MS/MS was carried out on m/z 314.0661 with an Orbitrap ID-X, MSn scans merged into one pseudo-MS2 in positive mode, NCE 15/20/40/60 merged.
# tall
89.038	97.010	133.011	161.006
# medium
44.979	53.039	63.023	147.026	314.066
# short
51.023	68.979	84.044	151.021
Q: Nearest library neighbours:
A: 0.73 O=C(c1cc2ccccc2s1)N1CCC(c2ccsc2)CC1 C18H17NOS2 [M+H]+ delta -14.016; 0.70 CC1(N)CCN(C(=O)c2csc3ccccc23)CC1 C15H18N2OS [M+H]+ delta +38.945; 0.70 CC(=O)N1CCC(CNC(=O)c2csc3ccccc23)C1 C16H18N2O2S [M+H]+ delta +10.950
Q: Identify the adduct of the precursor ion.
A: [M+H]+
Q: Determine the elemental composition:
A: C17H15NOS2
Q: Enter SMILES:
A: O=C(c1cc2ccccc2s1)N(Cc1ccsc1)C1CC1
